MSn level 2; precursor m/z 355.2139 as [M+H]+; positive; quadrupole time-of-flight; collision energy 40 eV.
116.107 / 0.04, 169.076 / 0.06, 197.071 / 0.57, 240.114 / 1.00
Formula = C20H26N4O2
Precursor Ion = C20H27N4O2+
Fragments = 240.114 C14H14N3O+, 197.071 C12H9N2O+, 169.076 C11H9N2+
Smiles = Cc1nc(-c2ccccc2)ncc1C(=O)NCCN1CCOC(C)(C)C1
